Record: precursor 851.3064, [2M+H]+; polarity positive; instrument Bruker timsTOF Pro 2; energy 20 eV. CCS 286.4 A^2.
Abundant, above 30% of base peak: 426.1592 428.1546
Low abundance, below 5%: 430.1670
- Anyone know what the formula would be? C23H24ClN3O3
